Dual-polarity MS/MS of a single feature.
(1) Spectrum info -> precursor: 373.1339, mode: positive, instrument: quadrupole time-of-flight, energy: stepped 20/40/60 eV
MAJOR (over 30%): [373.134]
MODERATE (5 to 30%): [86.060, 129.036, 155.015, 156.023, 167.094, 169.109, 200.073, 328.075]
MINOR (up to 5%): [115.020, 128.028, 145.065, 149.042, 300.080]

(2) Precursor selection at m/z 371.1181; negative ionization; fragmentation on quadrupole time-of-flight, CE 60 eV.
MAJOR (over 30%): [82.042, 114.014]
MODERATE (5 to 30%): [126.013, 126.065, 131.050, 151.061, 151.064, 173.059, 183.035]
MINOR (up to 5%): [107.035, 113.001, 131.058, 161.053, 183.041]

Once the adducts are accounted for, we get 372.1266 from 373.1339 as [M+H]+; 372.1254 from 371.1181 as [M-H]-.
1. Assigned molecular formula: C18H20N4O3S
2. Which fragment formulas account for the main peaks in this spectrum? from the [M+H]+ precursor, 328.075 C16H14N3O3S+, 169.109 C7H13N4O+, 167.094 C7H11N4O+, 156.023 C5H6N3OS+, 86.060 C4H8NO+
3. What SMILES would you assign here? Cc1ccc2c(CSc3nnc(C)n3CC(=O)N(C)C)cc(=O)oc2c1
4. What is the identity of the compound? N,N-dimethyl-2-(3-methyl-5-{[(7-methyl-2-oxo-2H-chromen-4-yl)methyl]sulfanyl}-4H-1,2,4-triazol-4-yl)acetamide
